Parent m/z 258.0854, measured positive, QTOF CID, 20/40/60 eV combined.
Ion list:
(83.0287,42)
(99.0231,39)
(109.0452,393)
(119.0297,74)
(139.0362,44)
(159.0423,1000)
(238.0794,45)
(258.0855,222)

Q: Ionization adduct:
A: [M+H]+
Q: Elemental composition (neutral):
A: C11H10F3N3O
Q: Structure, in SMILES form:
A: Cc1noc(NCc2cccc(C(F)(F)F)c2)n1
